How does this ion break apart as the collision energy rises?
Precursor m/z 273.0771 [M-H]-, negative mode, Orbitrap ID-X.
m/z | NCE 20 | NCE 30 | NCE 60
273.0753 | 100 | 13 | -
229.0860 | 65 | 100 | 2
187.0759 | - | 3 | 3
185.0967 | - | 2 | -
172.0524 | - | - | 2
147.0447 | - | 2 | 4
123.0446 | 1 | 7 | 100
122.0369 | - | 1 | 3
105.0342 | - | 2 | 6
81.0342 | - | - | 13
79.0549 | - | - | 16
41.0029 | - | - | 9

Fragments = 229.0860 C14H13O3-; 123.0446 C7H7O2-; 81.0342 C5H5O-; 79.0549 C6H7-
Formula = C15H14O5
Class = Diphenylethers
Np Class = Shikimates and Phenylpropanoids / Phenolic acids (C6-C1) / Simple phenolic acids
Name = 10-deoxygerfelin
Smiles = Cc1cc(O)cc(Oc2cc(C)c(C(=O)O)c(O)c2)c1
Reported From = Aspergillus fumigatus
